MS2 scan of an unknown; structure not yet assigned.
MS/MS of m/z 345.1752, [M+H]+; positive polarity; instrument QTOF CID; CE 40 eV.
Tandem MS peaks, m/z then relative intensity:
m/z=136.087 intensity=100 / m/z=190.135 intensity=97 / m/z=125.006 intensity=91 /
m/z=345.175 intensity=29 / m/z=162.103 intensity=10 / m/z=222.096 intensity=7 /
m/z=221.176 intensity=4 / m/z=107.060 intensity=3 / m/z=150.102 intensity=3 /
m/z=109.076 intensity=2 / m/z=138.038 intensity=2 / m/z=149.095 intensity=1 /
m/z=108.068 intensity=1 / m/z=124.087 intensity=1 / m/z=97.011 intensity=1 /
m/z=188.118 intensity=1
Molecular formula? C18H24N4OS. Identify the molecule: N-[1-(2,6-dimethylpyrimidin-4-yl)piperidin-4-yl]-N,3-dimethylthiophene-2-carboxamide. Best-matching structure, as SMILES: Cc1cc(N2CCC(N(C)C(=O)c3sccc3C)CC2)nc(C)n1.
